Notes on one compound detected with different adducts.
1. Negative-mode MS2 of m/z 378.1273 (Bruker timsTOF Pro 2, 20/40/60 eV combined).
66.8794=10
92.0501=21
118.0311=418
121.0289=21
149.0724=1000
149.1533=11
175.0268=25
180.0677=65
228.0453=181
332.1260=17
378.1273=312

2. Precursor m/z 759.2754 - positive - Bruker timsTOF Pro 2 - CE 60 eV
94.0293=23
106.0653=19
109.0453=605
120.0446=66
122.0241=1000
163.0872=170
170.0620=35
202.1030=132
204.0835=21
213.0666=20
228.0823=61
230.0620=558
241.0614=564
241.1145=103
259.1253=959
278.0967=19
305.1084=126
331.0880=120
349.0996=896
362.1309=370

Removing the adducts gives 379.1346 from 378.1273 as [M-H]-, 379.1341 from 759.2754 as [2M+H]+.
formula	C21H18FN3O3
fragments	from the [M-H]- precursor, 149.0724 C8H9N2O-
smiles	CNC(=O)c1cccc(NC(=O)c2cccnc2OCc2ccccc2F)c1
